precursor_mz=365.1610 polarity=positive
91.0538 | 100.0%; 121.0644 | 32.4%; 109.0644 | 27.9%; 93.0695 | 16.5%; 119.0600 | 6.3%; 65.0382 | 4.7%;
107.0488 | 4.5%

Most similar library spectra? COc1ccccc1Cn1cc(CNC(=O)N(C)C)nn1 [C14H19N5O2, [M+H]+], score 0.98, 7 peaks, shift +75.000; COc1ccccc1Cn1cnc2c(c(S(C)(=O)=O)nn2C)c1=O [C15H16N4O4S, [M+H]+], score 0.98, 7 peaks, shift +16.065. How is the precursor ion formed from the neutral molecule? [M+H]+. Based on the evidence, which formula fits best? C20H20N4O3. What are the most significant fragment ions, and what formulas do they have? 121.0644 C8H9O+, 119.0600 C7H7N2+, 109.0644 C7H9O+, 107.0488 C7H7O+, 93.0695 C7H9+, 91.0538 C7H7+, 65.0382 C5H5+. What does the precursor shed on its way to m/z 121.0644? C12H12N4O2. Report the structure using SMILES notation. C1(=O)CN(C(=O)c2ccc3c(c2)ncn3Cc2ccccc2OC)CCN1. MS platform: Orbitrap ID-X. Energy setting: NCE 60.
